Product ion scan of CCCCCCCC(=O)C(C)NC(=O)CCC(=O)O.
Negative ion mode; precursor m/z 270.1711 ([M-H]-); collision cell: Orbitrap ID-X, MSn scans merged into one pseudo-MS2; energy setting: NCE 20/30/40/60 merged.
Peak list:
  98.0247, 1.00 <C4H4NO2->
  41.9984, 0.49 <CNO->
  270.1700, 0.31 <C14H24NO4->
  252.1595, 0.28 <C14H22NO3->
  226.1805, 0.15 <C13H24NO2->
  170.1549, 0.07 <C10H20NO->
  126.0559, 0.04 <C6H8NO2->
  208.1701, 0.04 <C13H22NO->
  99.0085, 0.03 <C4H3O3->
  72.0452, 0.03 <C3H6NO->
  234.1492, 0.03 <C14H20NO2->
